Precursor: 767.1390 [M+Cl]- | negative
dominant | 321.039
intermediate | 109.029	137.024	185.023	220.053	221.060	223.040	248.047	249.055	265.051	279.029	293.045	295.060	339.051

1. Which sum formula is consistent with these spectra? C37H32O16
2. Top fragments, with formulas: 339.051 C18H11O7-; 321.039 C18H9O6-; 293.045 C17H9O5-; 279.029 C16H7O5-; 249.055 C16H9O3-; 248.047 C16H8O3-; 221.060 C15H9O2-; 137.024 C7H5O3-
3. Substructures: carboxylic acid; ester; phenol; methoxy; benzene ring
4. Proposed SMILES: COC(=O)C(Cc1ccc(O)c(O)c1)OC(=O)C=Cc1ccc(O)c2c1C(C(=O)OC(Cc1ccc(O)c(O)c1)C(=O)O)C(c1ccc(O)c(O)c1)O2
5. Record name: 9'-Methyl lithospermate B
6. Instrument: Orbitrap ID-X, MSn scans merged into one pseudo-MS2
7. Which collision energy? stepped or merged NCE 20/30/40/60
